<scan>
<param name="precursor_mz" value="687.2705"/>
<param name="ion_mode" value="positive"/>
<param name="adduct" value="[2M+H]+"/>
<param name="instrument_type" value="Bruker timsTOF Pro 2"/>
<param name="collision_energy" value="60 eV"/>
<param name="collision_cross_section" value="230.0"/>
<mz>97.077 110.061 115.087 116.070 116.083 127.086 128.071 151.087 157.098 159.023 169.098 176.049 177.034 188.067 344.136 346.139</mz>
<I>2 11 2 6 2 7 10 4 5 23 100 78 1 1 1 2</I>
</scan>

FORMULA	C13H21N5O4S
PRECURSOR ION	C26H43N10O8S2+
FRAGMENTS	151.087 C8H11N2O+; 127.086 C6H11N2O+; 110.061 C6H8NO+
RDBE	6
SMILES	CC(=O)N1CC(NC(=O)CCNS(=O)(=O)c2cn(C)c(C)n2)C1
